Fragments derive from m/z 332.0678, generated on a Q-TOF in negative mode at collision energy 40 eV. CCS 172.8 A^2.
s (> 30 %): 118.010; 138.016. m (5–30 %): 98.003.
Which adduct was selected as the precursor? [M-H]-. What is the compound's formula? C16H13F2N3OS. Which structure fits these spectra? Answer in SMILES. N#Cc1cc(F)c(C(=O)NC2(c3nccs3)CCCC2)c(F)c1.
